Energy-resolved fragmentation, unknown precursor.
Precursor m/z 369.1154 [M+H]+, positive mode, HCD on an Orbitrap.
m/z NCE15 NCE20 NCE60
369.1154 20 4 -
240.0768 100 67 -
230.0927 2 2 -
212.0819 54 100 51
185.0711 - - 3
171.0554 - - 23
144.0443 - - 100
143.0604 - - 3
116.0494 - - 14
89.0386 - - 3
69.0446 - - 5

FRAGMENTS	240.0768 C13H10N3O2+; 212.0819 C12H10N3O+; 171.0554 C10H7N2O+; 116.0494 C8H6N+
FORMULA	C19H14F2N4O2
SMILES	c1cc(F)cc(F)c1NC(=O)Cn1c(-c2nnc(C)o2)cc2ccccc21
